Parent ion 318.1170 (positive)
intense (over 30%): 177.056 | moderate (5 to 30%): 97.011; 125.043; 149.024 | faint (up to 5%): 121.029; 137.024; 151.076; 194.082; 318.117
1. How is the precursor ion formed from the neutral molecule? [M+H]+
2. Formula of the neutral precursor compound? C17H19NO3S
3. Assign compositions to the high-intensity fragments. 177.056 C10H9O3+; 125.043 C7H9S+; 97.011 C5H5S+
4. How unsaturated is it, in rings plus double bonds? 9
5. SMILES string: CC(Cc1ccsc1)NC(=O)c1ccc2c(c1)OCCCO2
6. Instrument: Bruker timsTOF Pro 2
7. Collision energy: 20/40/60 eV combined
